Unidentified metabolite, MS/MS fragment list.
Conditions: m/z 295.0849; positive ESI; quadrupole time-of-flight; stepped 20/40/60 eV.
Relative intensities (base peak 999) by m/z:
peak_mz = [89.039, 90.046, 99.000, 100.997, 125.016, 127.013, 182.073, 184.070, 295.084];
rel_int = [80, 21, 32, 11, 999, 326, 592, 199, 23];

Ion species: [M+H]+
What's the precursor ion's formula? C14H16ClN2O3+
Write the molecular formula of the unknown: C14H15ClN2O3
How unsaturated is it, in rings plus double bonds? 8
Substructures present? carboxylic acid; tertiary amine; benzene ring; aryl chloride
Structure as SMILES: CCN(Cc1nc(C(=O)O)co1)Cc1ccccc1Cl
